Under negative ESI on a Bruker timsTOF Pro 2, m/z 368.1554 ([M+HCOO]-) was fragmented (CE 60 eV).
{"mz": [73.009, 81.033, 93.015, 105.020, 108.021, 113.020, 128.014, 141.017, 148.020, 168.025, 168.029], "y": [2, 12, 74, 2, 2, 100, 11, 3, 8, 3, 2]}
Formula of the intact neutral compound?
C15H19F2N5O
Predicted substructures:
tertiary amine; urea; benzene ring; pyrazole; aryl fluoride
State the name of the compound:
1-[(2,5-difluorophenyl)methyl]-3-{1-[2-(dimethylamino)ethyl]-1H-pyrazol-4-yl}urea
Propose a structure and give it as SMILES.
CN(C)CCn1cc(NC(=O)NCc2cc(F)ccc2F)cn1
